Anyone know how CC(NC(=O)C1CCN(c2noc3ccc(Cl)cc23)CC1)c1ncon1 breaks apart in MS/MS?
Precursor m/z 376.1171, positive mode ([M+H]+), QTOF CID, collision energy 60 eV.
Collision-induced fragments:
[207.0323,21] "C10H8ClN2O+"
[181.0171,100] "C8H6ClN2O+"
[167.0138,11]
[154.0057,54] "C7H5ClNO+"
[152.9996,56]
[126.9953,20]
[126.0115,8] "C6H5ClN+"
[123.9954,10] "C6H3ClN+"
[111.0002,15]
[99.0007,15]
[82.0665,21] "C5H8N+"
[80.0505,9] "C5H6N+"
